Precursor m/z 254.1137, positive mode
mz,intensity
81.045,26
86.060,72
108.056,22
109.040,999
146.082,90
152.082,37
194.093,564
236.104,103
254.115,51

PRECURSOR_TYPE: [M+H]+. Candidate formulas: C11H15N3O4 (+0.7 ppm), C8H16FN3O5 (-3.9 ppm), C6H16ClN7O2 (+4.0 ppm), C9H20NO5P (-5.9 ppm), C9H20FN3S2 (-7.3 ppm); 14 CHNOPSFCl formulas within 10 ppm. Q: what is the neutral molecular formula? C11H15N3O4. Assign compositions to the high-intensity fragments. 236.104 C11H14N3O3+, 194.093 C9H12N3O2+, 152.082 C7H10N3O+, 146.082 C6H12NO3+, 109.040 C5H5N2O+, 86.060 C4H8NO+. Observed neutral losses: H2O (water) to 236.104; C2H4O2 (acetic acid) to 194.093. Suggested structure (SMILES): Cc1cn[nH]c1C(=O)N1CCOCC1CC(=O)O. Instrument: Bruker timsTOF Pro 2. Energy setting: stepped 20/40/60 eV. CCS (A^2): 152.0.
